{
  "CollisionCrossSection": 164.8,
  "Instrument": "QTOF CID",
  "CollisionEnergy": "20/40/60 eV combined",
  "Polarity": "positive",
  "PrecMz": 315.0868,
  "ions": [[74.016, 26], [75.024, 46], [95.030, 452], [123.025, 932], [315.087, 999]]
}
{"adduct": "[M+H]+", "neutral_mass": "314.0791", "precursor_ion": "C13H11F4N4O+", "fragments": "123.025 C7H4FO+", "formula": "C13H10F4N4O", "rdbe": "9", "groups": "amide, benzene ring, trifluoromethyl, aryl fluoride", "smiles": "O=C(c1ccc(F)cc1)N1CCn2c(nnc2C(F)(F)F)C1"}
